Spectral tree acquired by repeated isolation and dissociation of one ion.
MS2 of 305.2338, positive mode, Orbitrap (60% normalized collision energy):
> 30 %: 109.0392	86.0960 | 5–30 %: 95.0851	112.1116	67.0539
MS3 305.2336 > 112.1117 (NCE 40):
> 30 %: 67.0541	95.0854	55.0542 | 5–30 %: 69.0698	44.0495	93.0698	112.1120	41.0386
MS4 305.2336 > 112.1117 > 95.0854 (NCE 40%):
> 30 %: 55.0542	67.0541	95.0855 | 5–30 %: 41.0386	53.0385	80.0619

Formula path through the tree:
C17H29N4O+ -(C10H15N3O)-> C7H14N+ -(H3N)-> C7H11+
adduct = [M+H]+
formula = C17H28N4O
smiles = Cc1[nH]ncc1C(=O)NCC1(N2CCCCC2)CCCCC1
